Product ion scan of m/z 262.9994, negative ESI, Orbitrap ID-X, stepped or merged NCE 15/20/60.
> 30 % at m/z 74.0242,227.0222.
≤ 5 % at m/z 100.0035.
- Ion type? [M+Cl]-
- Formula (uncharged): C9H9ClN2O3
- Identify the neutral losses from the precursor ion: ClH (hydrogen chloride) to 227.0222
- What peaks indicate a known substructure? 74.0242 = glycinate
- What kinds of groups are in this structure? carboxylic acid, urea, benzene ring, aryl chloride
- Deduced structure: c1c(Cl)cccc1NC(=O)NCC(=O)O
